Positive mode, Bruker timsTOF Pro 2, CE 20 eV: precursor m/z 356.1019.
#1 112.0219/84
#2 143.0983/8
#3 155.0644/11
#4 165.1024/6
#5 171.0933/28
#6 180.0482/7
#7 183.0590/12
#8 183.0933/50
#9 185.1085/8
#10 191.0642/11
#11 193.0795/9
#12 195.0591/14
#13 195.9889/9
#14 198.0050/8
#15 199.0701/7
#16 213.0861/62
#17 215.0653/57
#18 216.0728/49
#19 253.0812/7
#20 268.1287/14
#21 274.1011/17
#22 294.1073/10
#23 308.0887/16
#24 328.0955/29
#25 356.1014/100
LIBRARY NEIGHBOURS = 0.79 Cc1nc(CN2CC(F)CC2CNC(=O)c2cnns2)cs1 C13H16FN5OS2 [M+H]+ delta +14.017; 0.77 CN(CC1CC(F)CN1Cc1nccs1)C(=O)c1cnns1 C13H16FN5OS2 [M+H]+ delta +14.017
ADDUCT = [M+H]+
FORMULA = C14H18FN5OS2
FRAGMENTS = 215.0653 C9H12FN2OS+, 213.0861 C10H14FN2S+, 195.0591 C9H11N2OS+, 171.0933 C8H12FN2O+, 112.0219 C5H6NS+
GROUPS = amide, tertiary amine, pyrrolidine, thiazole
SMILES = Cc1nc(CN2CC(F)CC2CN(C)C(=O)c2cnns2)cs1
